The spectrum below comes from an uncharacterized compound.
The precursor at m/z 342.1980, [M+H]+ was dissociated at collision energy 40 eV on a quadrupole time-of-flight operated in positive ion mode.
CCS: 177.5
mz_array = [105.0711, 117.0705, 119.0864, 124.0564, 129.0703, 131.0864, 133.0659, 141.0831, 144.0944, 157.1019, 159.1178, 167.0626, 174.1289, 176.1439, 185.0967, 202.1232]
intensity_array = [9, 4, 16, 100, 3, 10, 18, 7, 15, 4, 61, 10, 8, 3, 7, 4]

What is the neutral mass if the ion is [M+H]+? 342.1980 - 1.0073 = 341.1907 Da.
Mass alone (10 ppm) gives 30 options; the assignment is C20H24FN3O, error +1.1 ppm, RDBE 10.
Explained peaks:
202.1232 C13H16NO+, loss of C7H9FN2
185.0967 C13H13O+, loss of C7H12FN3
167.0626 C8H8FN2O+, loss of C12H17N
141.0831 C7H10FN2+, loss of C13H15NO
124.0564 C7H7FN+, loss of C13H18N2O
Putative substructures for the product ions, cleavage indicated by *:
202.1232 *C(=O)N1CCCC1c1c(C)cccc1C
167.0626 *C(=O)NC(C)c1ncccc1F
141.0831 *NC(C)c1ncccc1F
124.0564 *C(C)c1ncccc1F
Solution: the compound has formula C20H24FN3O and SMILES Cc1cccc(C)c1C1CCCN1C(=O)NC(C)c1ncccc1F.
